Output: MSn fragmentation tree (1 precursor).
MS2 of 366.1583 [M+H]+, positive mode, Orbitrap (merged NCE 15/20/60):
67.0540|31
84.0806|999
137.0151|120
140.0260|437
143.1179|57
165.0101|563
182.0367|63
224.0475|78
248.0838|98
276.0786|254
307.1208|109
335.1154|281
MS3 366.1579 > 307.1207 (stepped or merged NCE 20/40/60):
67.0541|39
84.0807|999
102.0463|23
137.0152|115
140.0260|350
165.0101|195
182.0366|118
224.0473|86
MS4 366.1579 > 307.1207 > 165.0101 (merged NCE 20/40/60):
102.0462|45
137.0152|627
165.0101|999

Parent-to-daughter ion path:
C18H25ClN3O3+ -(C2H5NO)-> C16H20ClN2O2+ -(C7H14N2O)-> C9H6ClO+
FORMULA: C18H24ClN3O3
SMILES: CNC(=O)C1(NC(=O)CC(NC(C)=O)c2ccc(Cl)cc2)CCCC1
NAME: 1-[3-(4-chlorophenyl)-3-acetamidopropanamido]-N-methylcyclopentane-1-carboxamide
